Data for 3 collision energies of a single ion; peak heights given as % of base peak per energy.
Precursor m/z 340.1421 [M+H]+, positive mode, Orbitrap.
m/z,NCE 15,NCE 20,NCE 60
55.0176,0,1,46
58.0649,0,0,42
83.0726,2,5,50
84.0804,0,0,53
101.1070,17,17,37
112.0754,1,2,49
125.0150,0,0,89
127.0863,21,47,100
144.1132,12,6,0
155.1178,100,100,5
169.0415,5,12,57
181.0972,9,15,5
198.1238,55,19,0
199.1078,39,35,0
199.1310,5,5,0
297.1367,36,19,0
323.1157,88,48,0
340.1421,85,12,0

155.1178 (C8H15N2O+) rules the low-energy spectrum, and 127.0863 (C6H11N2O+) rules the high-energy one.
{"formula": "C16H22ClN3O3", "smiles": "N1(C(N)=O)CCCN(C(=O)C(C)Oc2ccc(Cl)cc2C)CC1"}
